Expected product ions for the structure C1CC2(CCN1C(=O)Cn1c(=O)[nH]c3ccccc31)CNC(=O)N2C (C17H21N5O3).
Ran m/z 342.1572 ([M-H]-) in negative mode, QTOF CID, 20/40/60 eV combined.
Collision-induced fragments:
**high, >30%** 145.041 [C8H5N2O-]; 342.158 [C17H20N5O3-]
**mid, 5-30%** 117.046 [C7H5N2-]; 173.036 [C9H5N2O2-]
CCS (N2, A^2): 175.2
